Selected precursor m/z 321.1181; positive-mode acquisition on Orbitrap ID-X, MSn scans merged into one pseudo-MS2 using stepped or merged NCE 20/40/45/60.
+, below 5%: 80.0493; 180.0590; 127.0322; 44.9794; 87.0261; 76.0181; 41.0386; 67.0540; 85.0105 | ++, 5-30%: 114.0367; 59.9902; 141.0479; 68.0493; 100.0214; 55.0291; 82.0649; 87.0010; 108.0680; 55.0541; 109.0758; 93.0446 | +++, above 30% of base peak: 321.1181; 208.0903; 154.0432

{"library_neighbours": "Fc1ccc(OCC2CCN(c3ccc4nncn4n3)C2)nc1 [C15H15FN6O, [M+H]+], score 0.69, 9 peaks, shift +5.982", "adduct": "[M+H]+", "candidate_formulas": "C15H17FN4OS (+0.4 ppm), C16H23Cl2FO (-0.5 ppm), C9H17ClN8O3 (-1.2 ppm), C10H21FO10 (-3.3 ppm), C9H20Cl2F2N6 (+4.3 ppm); 29 CHNOPSFCl formulas within 5 ppm", "formula": "C15H17FN4OS", "name": "2-{[1-(3-cyclopropyl-1,2,4-thiadiazol-5-yl)pyrrolidin-3-yl]methoxy}-5-fluoropyridine", "smiles": "Fc1ccc(OCC2CCN(c3nc(C4CC4)ns3)C2)nc1"}
